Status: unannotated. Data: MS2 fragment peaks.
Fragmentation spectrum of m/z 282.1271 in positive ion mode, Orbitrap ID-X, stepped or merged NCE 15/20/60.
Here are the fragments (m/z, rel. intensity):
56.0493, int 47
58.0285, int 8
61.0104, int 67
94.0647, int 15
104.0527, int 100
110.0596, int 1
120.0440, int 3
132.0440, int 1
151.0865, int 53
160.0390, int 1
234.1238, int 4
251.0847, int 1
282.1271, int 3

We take [M+H]+, so the intact neutral weighs 282.1271 - 1.0073 = 281.1198 Da.
Filtering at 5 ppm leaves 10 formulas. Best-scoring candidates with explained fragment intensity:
C13H19N3O2S +0.1 ppm, 100%
C8H20ClN7S +3.1 ppm, 94%
C10H17F2N3O4 +4.0 ppm, 25%
C10H20FN3O3S -4.0 ppm, 80%
C8H14F3N7O -4.9 ppm, 41%
m/z 58.0285 fits C13H19N3O2S (as C2H4NO+) and rules out C8H20ClN7S.
Fragment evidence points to C13H19N3O2S; deviation +0.1 ppm, 6 rings plus double bonds.
Formulas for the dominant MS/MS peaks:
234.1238 C12H16N3O2+, loss of methanethiol (CH4S)
151.0865 C8H11N2O+, loss of C5H9NOS
120.0440 C7H6NO+, loss of C6H14N2OS
104.0527 C4H10NS+, loss of C9H10N2O2
94.0647 C6H8N+, loss of C7H12N2O2S
61.0104 C2H5S+, loss of C11H15N3O2
58.0285 C2H4NO+, loss of C11H16N2OS
56.0493 C3H6N+, loss of C10H14N2O2S
Bond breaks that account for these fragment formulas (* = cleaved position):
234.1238 *CCC(N)C(=O)Nc1cccc(C(=O)NC)c1
151.0865 *Nc1cccc(C(=O)NC)c1
104.0527 *C(N)CCSC
94.0647 *Nc1cccc(*)c1
Conclusion: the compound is CNC(=O)c1cccc(NC(=O)C(N)CCSC)c1, formula C13H19N3O2S.
Stereochemistry: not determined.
